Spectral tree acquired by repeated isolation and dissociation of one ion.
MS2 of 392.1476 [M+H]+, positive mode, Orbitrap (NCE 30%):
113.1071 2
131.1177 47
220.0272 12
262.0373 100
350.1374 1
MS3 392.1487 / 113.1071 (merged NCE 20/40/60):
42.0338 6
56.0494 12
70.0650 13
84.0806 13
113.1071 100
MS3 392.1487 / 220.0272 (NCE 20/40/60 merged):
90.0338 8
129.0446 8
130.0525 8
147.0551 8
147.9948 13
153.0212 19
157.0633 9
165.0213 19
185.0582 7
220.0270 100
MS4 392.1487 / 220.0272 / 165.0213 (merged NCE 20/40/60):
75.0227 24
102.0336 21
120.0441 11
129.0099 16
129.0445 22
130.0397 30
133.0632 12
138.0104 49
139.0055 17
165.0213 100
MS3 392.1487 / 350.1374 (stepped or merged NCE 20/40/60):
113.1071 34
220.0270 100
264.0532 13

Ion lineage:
C18H23ClN5O3+, minus C12H10ClN3O3 gives C6H13N2+
C18H23ClN5O3+, minus C8H16N2O2 gives C10H7ClN3O+, minus C2HNO gives C8H6ClN2+
C18H23ClN5O3+, minus C2H2O gives C16H21ClN5O2+
Formula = C18H22ClN5O3
Smiles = CC(=O)Nc1c(C(=O)N2CCN(CCO)CC2)cnn1-c1ccccc1Cl
Name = N-[2-(2-chlorophenyl)-4-[4-(2-hydroxyethyl)piperazine-1-carbonyl]pyrazol-3-yl]acetamide
